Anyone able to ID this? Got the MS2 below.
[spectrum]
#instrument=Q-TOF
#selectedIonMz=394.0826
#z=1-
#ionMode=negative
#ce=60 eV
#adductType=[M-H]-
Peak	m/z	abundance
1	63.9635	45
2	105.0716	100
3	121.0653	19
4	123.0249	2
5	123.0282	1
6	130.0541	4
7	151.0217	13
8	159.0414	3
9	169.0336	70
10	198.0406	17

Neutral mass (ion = [M-H]-): 394.0826 + 1.0073 = 395.0899 Da.
174 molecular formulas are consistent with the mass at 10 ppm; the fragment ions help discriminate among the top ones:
C15H17N5O6S -0.2 ppm, 100%
C13H19F2N5O3S2 +0.4 ppm, 100%
C14H23FN3O3PS2 -0.9 ppm, 100%
C17H22N3O2PS2 +2.0 ppm, 100%
C18H16F3N3O2S -4.2 ppm, 100%
Candidates C18H16F3N3O2S and C15H17N5O6S explain the spectrum equally; C18H16F3N3O2S is correct (-4.2 ppm, RDBE 11).
Interpretation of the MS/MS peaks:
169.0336 C8H9O2S-, loss of C10H6F3N3
151.0217 C8H7OS-, loss of C10H8F3N3O
63.9635 O2S-, loss of C18H15F3N3
Explained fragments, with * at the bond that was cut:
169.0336 *S(=O)(=O)c1cc(C)ccc1C
Note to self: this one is Cc1ccc(C)c(S(=O)(=O)Nc2cnn(-c3ccccc3)c2C(F)(F)F)c1, C18H16F3N3O2S.
